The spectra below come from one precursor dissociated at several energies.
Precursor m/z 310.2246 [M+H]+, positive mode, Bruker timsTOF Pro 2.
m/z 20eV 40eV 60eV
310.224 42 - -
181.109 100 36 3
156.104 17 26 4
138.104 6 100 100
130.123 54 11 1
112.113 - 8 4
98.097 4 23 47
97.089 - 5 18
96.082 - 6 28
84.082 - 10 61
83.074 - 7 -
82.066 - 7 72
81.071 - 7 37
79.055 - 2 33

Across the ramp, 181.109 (C8H13N4O+) is the base peak at the low end and 138.104 (C7H12N3+) at the high end.
fragments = 181.109 C8H13N4O+; 156.104 C8H14NO2+; 138.104 C7H12N3+; 130.123 C7H16NO+; 98.097 C6H12N+; 97.089 C6H11N+; 96.082 C6H10N+; 84.082 C5H10N+
formula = C15H27N5O2
smiles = COC1CCN(C(=O)NCc2n[nH]c(C(C)(C)C)n2)CC1C
